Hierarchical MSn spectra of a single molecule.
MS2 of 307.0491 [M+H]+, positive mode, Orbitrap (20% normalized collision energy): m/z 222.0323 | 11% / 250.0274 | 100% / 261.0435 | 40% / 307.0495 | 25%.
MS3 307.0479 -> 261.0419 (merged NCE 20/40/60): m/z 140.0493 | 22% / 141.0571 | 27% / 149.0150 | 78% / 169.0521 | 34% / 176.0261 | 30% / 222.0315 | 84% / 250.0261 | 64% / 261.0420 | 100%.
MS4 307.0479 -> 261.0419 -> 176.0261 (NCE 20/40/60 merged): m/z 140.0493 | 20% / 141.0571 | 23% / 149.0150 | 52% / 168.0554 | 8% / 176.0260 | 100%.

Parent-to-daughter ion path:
C14H12ClN2O4+ -(CH2O2)-> C13H10ClN2O2+ -(C3H3NO2)-> C10H7ClN+
Question: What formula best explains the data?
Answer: C14H11ClN2O4
Question: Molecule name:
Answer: Vadadustat
Question: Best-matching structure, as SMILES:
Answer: O=C(O)CNC(=O)c1ncc(-c2cccc(Cl)c2)cc1O
